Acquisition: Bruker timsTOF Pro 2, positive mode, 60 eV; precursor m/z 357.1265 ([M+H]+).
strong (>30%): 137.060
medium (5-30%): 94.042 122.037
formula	C16H18F2N2O5
fragments	137.060 C8H9O2+; 122.037 C7H6O2+; 94.042 C6H6O+
smiles	COc1cc(CNC(=O)CCN2C(=O)CCC2=O)ccc1OC(F)F
name	N-{[4-(difluoromethoxy)-3-methoxyphenyl]methyl}-3-(2,5-dioxopyrrolidin-1-yl)propanamide
